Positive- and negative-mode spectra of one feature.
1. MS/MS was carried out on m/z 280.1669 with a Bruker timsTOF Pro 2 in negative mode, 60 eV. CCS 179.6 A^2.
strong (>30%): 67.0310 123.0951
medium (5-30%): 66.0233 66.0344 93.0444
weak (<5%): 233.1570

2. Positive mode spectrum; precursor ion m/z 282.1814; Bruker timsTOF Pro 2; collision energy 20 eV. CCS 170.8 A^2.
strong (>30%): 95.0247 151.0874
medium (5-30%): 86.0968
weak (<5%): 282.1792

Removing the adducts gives 281.1742 from 280.1669 as [M-H]-; 281.1741 from 282.1814 as [M+H]+.
FORMULA: C14H23N3O3
FRAGMENTS: from the [M-H]- precursor, 67.0310 C3H3N2-, 66.0344 C4H4N-, 66.0233 C3H2N2-
SMILES: CCCC(C)(NC(=O)c1cnn(C(C)(C)C)c1)C(=O)O
